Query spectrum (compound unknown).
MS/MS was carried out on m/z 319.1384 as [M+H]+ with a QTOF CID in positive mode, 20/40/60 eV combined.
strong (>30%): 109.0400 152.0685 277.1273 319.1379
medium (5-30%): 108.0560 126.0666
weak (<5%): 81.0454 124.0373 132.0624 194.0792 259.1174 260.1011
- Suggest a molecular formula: C13H17F3N4O2
- Substructures: amide, piperidine, imidazole, trifluoromethyl
- Best-matching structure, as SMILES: CC(=O)N1CC(NC(=O)c2cn(C)cn2)CCC1C(F)(F)F
